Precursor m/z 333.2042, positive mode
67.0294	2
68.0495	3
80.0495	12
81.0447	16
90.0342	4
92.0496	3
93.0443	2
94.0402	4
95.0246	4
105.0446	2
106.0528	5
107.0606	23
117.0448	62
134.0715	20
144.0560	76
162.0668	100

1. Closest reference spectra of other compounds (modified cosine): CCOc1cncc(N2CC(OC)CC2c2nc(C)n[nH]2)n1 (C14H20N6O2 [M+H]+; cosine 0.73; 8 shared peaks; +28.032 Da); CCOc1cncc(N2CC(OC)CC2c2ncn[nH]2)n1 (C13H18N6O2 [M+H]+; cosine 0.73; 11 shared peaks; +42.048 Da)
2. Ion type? [M+H]+
3. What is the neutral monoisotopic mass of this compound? 332.1961
4. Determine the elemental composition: C16H24N6O2
5. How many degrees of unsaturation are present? 8
6. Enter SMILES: COC1CC(c2nncn2C)N(c2cncc(OCC(C)C)n2)C1
7. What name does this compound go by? 2-[(2S,4R)-4-methoxy-2-(4-methyl-4H-1,2,4-triazol-3-yl)pyrrolidin-1-yl]-6-(2-methylpropoxy)pyrazine
8. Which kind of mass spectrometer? Bruker timsTOF Pro 2
9. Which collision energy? 60 eV
10. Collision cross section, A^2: 180.4
